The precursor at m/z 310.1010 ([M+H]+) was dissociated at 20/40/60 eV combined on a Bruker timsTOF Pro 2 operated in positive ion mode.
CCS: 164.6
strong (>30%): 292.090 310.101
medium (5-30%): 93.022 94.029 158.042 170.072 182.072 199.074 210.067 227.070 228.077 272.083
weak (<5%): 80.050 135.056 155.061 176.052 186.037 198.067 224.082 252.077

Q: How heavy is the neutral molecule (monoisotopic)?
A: 309.0925
Q: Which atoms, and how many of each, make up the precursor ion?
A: C14H14F2N3O3+
Q: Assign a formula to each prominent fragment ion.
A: 292.090 C14H12F2N3O2+; 210.067 C12H8N3O+; 182.072 C11H8N3+; 158.042 C7H6F2NO+; 94.029 C5H4NO+
Q: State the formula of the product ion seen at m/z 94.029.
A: C5H4NO+
Q: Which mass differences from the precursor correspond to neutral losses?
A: H2O (water) to 292.090
Q: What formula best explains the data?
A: C14H13F2N3O3
Q: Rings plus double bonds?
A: 9
Q: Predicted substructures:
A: amide; pyridine
Q: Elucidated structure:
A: Cc1ccc(NC(=O)c2cccc(OCC(F)F)n2)c(O)n1
